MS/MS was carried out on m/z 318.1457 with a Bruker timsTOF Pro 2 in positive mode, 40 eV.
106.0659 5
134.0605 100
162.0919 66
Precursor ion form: [M+H]+
exact_mass_neutral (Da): 317.1376
Proposed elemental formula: C16H19N3O4
Which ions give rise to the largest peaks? 162.0919 C10H12NO+, 134.0605 C8H8NO+, 106.0659 C7H8N+
Translate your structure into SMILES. c1(COC)cc(C(=O)NC2CCCOC2c2ccncc2)no1
